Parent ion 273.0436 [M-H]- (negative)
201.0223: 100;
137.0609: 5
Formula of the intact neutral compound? C11H14O6S. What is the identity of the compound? 3-(3,4-dimethoxybenzenesulfonyl)propanoic acid. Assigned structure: COc1ccc(S(=O)(=O)CCC(=O)O)cc1OC. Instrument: Bruker timsTOF Pro 2. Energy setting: 20 eV. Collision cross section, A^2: 156.0.
